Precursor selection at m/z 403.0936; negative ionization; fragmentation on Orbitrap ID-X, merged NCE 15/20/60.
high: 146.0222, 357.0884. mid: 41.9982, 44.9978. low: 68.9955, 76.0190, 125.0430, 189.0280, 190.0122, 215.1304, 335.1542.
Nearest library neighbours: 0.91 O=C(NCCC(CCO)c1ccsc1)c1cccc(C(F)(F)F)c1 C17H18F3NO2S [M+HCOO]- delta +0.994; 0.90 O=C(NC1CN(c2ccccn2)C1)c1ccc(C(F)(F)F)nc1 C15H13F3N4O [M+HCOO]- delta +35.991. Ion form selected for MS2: [M+HCOO]-. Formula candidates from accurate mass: C16H17F3N2O2S (-2.5 ppm), C11H23N2O7PS (-2.7 ppm), C12H20ClF5O4 (-4.6 ppm); 65 CHNOPSFCl formulas within 5 ppm. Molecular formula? C16H17F3N2O2S. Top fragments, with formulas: 357.0884 C16H16F3N2O2S-; 146.0222 C6H3F3N-; 41.9982 CNO-. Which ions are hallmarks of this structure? 41.9982 = cyanate. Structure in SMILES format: O=C(NCCC(CCO)c1cccs1)c1ccc(C(F)(F)F)nc1.
